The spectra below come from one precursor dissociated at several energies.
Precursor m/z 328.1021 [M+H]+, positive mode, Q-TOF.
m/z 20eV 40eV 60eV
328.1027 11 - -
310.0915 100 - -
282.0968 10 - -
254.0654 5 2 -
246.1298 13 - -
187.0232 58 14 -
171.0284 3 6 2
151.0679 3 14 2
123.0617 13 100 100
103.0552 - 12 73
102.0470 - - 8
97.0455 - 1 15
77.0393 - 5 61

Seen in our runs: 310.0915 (C15H17FNO3S+) tops the low-energy scan, 123.0617 (C8H8F+) tops the high-energy scan.
Question: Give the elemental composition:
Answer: C15H18FNO4S
Question: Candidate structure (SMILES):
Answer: c1(C)cc(S(=O)(=O)N2C3CCC2C(C(=O)O)C3)cc(C)c1F
